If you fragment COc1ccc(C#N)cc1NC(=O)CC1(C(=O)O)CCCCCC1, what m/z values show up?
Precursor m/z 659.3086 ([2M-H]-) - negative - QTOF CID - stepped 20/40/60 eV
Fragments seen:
(329.152 100) [C18H21N2O4-] | (147.057 23) [C8H7N2O-] | (132.033 21) [C7H4N2O-] | (181.087 18) [C10H13O3-]
